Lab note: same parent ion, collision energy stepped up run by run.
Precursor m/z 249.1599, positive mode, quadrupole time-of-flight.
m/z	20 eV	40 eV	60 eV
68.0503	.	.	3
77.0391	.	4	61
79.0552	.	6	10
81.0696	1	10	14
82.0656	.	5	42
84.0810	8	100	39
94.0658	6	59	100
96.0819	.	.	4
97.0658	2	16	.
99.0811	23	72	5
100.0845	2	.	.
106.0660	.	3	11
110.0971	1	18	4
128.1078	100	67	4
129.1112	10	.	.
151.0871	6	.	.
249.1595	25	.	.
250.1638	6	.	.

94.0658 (C6H8N+) becomes the base peak at high energy, while 128.1078 (C7H14NO+) holds that role at low energy.
Question: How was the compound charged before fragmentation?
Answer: [M+H]+
Question: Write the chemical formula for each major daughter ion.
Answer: 128.1078 C7H14NO+, 110.0971 C7H12N+, 106.0660 C7H8N+, 99.0811 C6H11O+, 97.0658 C6H9O+, 94.0658 C6H8N+, 84.0810 C5H10N+, 82.0656 C5H8N+
Question: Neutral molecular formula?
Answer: C14H20N2O2
Question: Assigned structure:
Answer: N(C(=O)CNC(C)C1CCCO1)c1ccccc1
Question: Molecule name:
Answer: 2-{[1-(oxolan-2-yl)ethyl]amino}-N-phenylacetamide
